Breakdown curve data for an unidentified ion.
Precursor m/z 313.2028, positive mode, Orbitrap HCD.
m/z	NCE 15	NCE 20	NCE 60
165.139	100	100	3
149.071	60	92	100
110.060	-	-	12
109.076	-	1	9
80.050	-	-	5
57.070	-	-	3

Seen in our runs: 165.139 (C10H17N2+) tops the low-energy scan, 149.071 (C8H9N2O+) tops the high-energy scan.
- What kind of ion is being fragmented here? [M+H]+
- Write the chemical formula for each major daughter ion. 165.139 C10H17N2+; 149.071 C8H9N2O+; 110.060 C6H8NO+
- So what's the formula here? C18H24N4O
- Write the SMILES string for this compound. c1c(NC(=O)N(Cc2ccccn2)CC(C)C)cc(C)nc1C
